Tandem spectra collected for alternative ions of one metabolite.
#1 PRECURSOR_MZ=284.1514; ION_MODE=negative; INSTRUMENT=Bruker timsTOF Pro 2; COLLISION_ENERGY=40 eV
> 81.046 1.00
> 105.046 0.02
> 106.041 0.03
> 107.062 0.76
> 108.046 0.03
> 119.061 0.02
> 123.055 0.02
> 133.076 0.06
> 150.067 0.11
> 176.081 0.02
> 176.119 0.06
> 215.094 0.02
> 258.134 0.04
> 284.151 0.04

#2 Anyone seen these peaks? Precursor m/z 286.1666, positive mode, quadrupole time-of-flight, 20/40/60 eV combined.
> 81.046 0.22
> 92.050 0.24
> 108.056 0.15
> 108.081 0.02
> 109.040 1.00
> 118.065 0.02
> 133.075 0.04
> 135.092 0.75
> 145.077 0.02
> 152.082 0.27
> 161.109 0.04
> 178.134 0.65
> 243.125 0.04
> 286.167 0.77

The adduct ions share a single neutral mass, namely 285.1587 from 284.1514 as [M-H]-; 285.1593 from 286.1666 as [M+H]+.
Q: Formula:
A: C15H19N5O
Q: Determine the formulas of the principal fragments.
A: from the [M+H]+ precursor, 178.134 C10H16N3+; 152.082 C7H10N3O+; 135.092 C8H11N2+; 109.040 C5H5N2O+; 92.050 C6H6N+
Q: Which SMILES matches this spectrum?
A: Cc1ccnc(N2CCN(C(=O)c3c[nH]c(C)n3)CC2)c1
